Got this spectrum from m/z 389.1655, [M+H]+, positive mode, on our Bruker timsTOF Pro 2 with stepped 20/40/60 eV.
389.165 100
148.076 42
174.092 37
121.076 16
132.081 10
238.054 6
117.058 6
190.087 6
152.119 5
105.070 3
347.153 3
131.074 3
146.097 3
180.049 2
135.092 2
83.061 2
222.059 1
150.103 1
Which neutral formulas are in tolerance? C16H22F6N2O2 (-0.8 ppm), C19H24N4O3S (+3.4 ppm), C19H24F4N2S (-3.6 ppm), C16H34ClO4PS (-5.6 ppm), C12H18F6N8 (+6.1 ppm); 110 CHNOPSFCl formulas within 10 ppm. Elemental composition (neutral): C19H24N4O3S. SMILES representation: CC(=O)N1c2ccc(S(=O)(=O)NCC3CCn4ccnc4C3)cc2CC1C.
